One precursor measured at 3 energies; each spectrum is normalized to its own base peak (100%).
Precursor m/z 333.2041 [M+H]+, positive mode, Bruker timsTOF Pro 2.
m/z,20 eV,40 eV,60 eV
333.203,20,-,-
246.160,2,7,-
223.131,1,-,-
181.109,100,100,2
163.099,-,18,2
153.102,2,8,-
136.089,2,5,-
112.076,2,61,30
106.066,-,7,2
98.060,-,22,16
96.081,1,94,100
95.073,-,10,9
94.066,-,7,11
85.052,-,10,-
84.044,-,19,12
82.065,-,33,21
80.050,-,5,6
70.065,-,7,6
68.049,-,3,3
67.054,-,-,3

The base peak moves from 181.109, C8H13N4O+, at the lowest energy to 96.081, C6H10N+, at the highest.
- MS2 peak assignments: 181.109 C8H13N4O+; 163.099 C8H11N4+; 112.076 C6H10NO+; 98.060 C5H8NO+; 96.081 C6H10N+; 95.073 C6H9N+; 94.066 C6H8N+; 84.044 C4H6NO+
- Formula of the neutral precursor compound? C16H24N6O2
- Please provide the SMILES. C1CN(Cc2noc(C3CCCCC3)n2)CC1(O)Cn1ccnn1
